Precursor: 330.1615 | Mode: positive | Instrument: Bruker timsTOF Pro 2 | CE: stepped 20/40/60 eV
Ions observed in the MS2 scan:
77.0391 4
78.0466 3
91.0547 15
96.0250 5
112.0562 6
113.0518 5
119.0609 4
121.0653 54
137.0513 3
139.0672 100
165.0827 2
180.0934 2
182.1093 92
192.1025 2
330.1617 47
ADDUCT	[M+H]+
FORMULA	C18H20FN3O2
SMILES	COc1cccc(CC(=O)N2CCN(c3ncccc3F)CC2)c1
